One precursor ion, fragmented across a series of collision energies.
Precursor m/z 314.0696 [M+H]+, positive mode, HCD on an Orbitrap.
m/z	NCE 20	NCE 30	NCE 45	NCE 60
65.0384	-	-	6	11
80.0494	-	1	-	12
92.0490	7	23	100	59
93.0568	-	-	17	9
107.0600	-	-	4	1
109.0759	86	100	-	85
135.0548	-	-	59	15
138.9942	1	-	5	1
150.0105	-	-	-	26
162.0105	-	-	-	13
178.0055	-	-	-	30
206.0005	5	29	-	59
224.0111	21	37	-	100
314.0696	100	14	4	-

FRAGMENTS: 206.0005 C10H5ClNO2+, 178.0055 C9H5ClNO+, 162.0105 C9H5ClN+, 150.0105 C8H5ClN+, 135.0548 C7H7N2O+, 109.0759 C6H9N2+, 93.0568 C6H7N+, 92.0490 C6H6N+
FORMULA: C16H12ClN3O2
SMILES: O=C(NCc1cccnc1)c1c[nH]c2ccc(Cl)cc2c1=O
